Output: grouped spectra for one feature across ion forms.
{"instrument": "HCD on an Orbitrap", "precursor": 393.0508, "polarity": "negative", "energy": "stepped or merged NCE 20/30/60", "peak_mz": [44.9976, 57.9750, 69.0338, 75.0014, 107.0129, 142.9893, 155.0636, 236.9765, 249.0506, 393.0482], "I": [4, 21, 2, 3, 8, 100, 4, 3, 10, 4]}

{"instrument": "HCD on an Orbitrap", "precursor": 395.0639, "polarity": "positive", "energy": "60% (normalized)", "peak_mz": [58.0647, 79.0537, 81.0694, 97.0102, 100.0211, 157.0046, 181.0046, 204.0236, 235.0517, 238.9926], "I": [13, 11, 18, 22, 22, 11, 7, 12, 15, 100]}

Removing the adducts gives 394.0581 from 393.0508 as [M-H]-; 394.0566 from 395.0639 as [M+H]+.
{"formula": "C18H19ClN2O2S2", "smiles": "CC1(C)CC2(CC(c3cccs3)c3cc(Cl)c(O)cc3O2)NC(=S)N1"}
